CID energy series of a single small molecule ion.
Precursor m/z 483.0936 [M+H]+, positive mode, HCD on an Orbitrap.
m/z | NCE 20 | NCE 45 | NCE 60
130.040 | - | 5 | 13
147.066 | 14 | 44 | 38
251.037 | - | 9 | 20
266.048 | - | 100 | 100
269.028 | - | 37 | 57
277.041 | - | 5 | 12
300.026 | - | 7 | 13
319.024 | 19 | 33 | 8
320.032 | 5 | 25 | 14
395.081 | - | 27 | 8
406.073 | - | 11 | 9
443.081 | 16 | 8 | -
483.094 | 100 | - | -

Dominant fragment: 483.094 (C23H15ClF3N6O+) at low energy, 266.048 (C15H9ClN3+) at high energy.
fragments	443.081 C23H13ClFN6O+; 395.081 C22H12ClN6+; 319.024 C16H7ClF3N2+; 266.048 C15H9ClN3+; 251.037 C15H8ClN2+; 147.066 C7H7N4+; 130.040 C7H4N3+
formula	C23H14ClF3N6O
smiles	[O-][n+]1cccc(-c2nc3c(Cl)cccc3cc2C(Nc2ncnc3cccnc23)C(F)(F)F)c1
name	Seletalisib
